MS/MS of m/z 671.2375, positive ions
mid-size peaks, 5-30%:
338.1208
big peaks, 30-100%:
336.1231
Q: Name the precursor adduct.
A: [2M+H]+
Q: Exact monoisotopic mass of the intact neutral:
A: 335.1149
Q: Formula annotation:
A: C15H18ClN5O2
Q: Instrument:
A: Bruker timsTOF Pro 2
Q: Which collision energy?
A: 20 eV
Q: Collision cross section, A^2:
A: 236.4
